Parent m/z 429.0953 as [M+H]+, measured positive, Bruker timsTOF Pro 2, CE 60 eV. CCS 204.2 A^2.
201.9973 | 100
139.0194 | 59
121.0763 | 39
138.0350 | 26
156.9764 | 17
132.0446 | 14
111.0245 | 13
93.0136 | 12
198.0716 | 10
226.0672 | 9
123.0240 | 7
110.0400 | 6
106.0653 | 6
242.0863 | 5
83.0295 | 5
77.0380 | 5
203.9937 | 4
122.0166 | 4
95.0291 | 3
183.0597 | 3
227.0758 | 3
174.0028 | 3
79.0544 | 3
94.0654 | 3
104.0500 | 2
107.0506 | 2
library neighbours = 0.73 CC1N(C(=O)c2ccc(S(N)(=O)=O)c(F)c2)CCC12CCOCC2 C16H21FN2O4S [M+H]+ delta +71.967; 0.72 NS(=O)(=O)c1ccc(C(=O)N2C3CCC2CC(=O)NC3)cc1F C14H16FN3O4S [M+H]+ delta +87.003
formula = C18H21FN2O5S2
fragments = 226.0672 C14H9FNO+; 201.9973 C7H5FNO3S+; 198.0716 C13H9FN+; 156.9764 C6H2FO2S+; 138.0350 C7H5FNO+; 132.0446 C8H6NO+; 123.0240 C7H4FO+; 93.0136 C6H2F+
name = 3-fluoro-N-{3-[(2-methylpropane-2-sulfonyl)methyl]phenyl}-4-sulfamoylbenzamide
smiles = CC(C)(C)S(=O)(=O)Cc1cccc(NC(=O)c2ccc(S(N)(=O)=O)c(F)c2)c1
